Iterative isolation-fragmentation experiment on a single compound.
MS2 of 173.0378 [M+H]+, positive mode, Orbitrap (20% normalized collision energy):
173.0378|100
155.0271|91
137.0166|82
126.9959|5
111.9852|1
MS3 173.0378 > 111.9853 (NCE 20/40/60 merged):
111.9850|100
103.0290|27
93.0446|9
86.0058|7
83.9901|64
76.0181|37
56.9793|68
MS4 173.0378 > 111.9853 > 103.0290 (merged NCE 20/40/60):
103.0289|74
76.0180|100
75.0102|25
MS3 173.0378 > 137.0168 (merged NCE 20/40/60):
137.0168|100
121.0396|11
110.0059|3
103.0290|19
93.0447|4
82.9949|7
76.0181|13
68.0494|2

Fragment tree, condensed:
C6H9N2O2S+ -(C2H7NO)-> C4H2NOS+
C6H9N2O2S+ -(H4O2)-> C6H5N2S+
MolecularFormula:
C6H8N2O2S
Give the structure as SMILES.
CCNc1scnc1C(=O)O
